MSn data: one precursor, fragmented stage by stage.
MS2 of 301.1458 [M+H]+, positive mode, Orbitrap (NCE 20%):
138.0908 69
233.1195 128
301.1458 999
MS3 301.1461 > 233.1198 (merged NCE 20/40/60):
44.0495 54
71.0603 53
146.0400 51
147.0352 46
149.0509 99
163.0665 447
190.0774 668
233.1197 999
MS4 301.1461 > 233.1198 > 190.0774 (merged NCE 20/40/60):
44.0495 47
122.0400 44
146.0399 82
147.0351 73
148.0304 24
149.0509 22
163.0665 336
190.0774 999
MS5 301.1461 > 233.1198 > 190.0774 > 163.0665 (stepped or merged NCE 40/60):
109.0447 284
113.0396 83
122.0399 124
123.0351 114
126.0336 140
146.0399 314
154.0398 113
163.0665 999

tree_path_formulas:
C16H18FN4O+ -(C4H4O)-> C12H14FN4+ -(C2H5N)-> C10H9FN3+ -(CHN)-> C9H8FN2+
Q: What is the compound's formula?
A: C16H17FN4O
Q: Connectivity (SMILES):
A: O=C(C1CC1)N1CCN(c2ncnc3ccc(F)cc23)CC1
